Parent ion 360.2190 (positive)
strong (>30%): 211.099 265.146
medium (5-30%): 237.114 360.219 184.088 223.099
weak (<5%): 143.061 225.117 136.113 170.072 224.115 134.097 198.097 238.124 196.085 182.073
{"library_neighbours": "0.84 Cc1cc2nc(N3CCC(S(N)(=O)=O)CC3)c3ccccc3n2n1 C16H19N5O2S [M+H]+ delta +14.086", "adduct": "[M+H]+", "candidate_formulas": "C22H25N5 (+2.0 ppm), C18H30FNO5 (+2.6 ppm), C11H27F2N7O4 (+6.9 ppm), C15H32ClF2N3O2 (-9.4 ppm), C22H30FNS (+9.5 ppm); 30 CHNOPSFCl formulas within 10 ppm", "formula": "C22H25N5", "precursor_ion": "C22H26N5+", "smiles": "Cc1cc2nc(N3CCC(n4c(C)ccc4C)CC3)c3ccccc3n2n1", "instrument": "Bruker timsTOF Pro 2", "collision_energy": "40 eV", "ccs": "195.1"}
